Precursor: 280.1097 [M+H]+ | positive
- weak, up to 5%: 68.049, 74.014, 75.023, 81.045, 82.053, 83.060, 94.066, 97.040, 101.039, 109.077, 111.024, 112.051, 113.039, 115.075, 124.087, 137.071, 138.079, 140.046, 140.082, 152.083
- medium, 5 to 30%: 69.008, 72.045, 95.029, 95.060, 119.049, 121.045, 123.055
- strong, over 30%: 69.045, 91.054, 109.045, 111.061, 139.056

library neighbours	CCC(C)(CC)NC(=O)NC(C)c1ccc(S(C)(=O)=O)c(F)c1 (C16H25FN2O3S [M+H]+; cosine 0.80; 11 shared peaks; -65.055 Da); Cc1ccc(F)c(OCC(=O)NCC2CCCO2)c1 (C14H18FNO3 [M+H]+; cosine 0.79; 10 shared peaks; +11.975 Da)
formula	C13H14FN3O3
fragments	139.056 C8H8FO+, 111.061 C7H8F+, 109.045 C7H6F+, 91.054 C7H7+, 69.045 C3H5N2+
groups	amide; benzene ring; aryl fluoride
smiles	CCc1nonc1NC(=O)C(C)Oc1ccccc1F
instrument	Bruker timsTOF Pro 2
collision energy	40 eV
ccs	158.0
